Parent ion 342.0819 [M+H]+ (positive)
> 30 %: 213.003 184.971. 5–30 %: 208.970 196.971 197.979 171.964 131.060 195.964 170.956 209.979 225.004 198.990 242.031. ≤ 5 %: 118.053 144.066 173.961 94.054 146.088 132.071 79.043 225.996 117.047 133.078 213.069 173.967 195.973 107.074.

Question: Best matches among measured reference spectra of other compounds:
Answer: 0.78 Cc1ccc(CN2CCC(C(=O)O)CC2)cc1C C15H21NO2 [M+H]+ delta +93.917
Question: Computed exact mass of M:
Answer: 341.0739
Question: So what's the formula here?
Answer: C14H20BrN3O2
Question: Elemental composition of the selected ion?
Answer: C14H21BrN3O2+
Question: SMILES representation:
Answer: C1CCN(C(=O)C(O)C(C)C)CC1c1ncc(Br)cn1
Question: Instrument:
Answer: Bruker timsTOF Pro 2
Question: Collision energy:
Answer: 60 eV
Question: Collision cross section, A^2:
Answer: 168.3
